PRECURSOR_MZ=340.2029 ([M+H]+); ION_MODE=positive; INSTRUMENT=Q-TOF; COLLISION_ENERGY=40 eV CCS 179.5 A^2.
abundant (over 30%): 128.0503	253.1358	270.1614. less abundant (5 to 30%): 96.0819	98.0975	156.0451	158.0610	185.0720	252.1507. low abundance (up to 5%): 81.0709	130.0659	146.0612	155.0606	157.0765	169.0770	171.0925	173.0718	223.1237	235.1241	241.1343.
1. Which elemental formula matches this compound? C20H25N3O2
2. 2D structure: CCCC(=O)NCC1CCCN(C(=O)c2ccc3ccccc3n2)C1
3. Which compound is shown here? N-{[1-(quinoline-2-carbonyl)piperidin-3-yl]methyl}butanamide
